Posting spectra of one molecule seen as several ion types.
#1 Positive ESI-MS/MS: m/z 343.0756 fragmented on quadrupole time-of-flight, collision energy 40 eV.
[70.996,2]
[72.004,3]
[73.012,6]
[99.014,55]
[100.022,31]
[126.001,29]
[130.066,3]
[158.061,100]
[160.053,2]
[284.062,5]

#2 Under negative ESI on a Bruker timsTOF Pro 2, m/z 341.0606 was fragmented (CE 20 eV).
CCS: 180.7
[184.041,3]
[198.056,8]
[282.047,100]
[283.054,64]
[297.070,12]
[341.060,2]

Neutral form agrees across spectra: 342.0683 from 343.0756 as [M+H]+; 342.0679 from 341.0606 as [M-H]-.
{"formula": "C17H14N2O4S", "fragments": "from the [M+H]+ precursor, 284.062 C15H12N2O2S+; 158.061 C10H8NO+; 126.001 C5H4NOS+; 100.022 C4H6NS+; 99.014 C4H5NS+", "smiles": "Cc1ncsc1C(=O)Nc1ccc(OCC(=O)O)c2ccccc12", "name": "2-{[4-(4-methyl-1,3-thiazole-5-amido)naphthalen-1-yl]oxy}acetic acid"}
